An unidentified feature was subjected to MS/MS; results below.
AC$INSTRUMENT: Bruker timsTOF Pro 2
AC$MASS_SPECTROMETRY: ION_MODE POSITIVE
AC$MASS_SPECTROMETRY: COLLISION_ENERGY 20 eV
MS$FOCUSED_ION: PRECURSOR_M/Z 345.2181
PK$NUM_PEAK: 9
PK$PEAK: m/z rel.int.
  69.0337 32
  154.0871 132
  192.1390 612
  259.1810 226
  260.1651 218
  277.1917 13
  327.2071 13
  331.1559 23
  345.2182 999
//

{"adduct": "[M+H]+", "formula": "C20H28N2O3", "smiles": "COc1ccccc1CC1CCCN1C(=O)CCCNC(=O)C1CC1", "name": "N-(4-{2-[(2-methoxyphenyl)methyl]pyrrolidin-1-yl}-4-oxobutyl)cyclopropanecarboxamide"}
